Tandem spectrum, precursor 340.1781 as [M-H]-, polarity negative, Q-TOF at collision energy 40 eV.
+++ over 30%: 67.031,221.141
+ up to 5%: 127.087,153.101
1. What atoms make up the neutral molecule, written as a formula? C18H23N5O2
2. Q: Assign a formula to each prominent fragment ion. 221.141 C11H17N4O-, 127.087 C6H11N2O-, 67.031 C3H3N2-
3. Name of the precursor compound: N1-phenyl-N3-[2-(1H-pyrazol-1-yl)ethyl]piperidine-1,3-dicarboxamide
4. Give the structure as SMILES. C1(C(=O)NCCn2cccn2)CCCN(C(=O)Nc2ccccc2)C1
